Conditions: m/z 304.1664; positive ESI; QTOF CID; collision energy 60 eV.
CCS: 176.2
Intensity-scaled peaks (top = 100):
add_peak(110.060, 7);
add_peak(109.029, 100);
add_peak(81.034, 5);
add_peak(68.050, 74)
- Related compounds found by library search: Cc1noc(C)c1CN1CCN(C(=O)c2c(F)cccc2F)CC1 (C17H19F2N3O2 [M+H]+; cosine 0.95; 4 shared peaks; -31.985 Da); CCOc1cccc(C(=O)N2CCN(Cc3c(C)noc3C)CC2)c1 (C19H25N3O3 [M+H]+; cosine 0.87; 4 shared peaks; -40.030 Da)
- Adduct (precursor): [M+H]+
- Exact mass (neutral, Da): 303.1583
- Which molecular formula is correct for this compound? C16H21N3O3
- Top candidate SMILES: Cc1ccoc1C(=O)N1CCN(Cc2c(C)noc2C)CC1
- What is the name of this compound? 1-[(3,5-dimethyl-1,2-oxazol-4-yl)methyl]-4-(3-methylfuran-2-carbonyl)piperazine
